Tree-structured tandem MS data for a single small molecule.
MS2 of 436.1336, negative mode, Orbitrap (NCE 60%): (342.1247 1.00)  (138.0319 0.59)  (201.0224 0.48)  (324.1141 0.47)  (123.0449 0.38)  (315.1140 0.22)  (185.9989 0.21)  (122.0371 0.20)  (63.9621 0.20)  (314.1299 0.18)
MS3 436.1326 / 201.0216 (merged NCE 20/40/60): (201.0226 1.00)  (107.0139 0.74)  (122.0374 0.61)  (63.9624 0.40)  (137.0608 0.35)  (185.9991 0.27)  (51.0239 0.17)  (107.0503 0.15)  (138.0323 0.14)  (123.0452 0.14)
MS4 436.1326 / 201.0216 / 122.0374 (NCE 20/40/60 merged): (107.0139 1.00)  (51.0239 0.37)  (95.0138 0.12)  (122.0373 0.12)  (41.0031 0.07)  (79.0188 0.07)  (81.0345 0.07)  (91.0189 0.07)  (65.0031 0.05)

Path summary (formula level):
C23H22N3O4S-, minus C15H13N3 gives C8H9O4S-, minus CH3O2S gives C7H6O2-
Ion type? [M-H]-. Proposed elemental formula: C23H23N3O4S. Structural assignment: COc1ccc(S(=O)(=O)Nc2cc(-c3cn4ccc(C)cc4n3)ccc2C)cc1OC. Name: 3,4-DIMETHOXY-N-(2-METHYL-5-{7-METHYLIMIDAZO[1,2-A]PYRIDIN-2-YL}PHENYL)BENZENE-1-SULFONAMIDE.
